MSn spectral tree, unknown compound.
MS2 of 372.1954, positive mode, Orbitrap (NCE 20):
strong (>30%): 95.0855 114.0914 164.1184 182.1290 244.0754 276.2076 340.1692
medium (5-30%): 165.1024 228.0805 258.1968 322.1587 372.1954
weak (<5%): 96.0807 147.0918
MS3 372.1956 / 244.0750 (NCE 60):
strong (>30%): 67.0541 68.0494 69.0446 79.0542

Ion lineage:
C17H30N3O4S+, minus C8H16O gives C9H14N3O3S+
1. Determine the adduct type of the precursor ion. [M+H]+
2. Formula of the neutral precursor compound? C17H29N3O4S
3. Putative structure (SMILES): COC1(CS(=O)(=O)NC2CC(Cn3cccn3)CC2O)CCCCC1
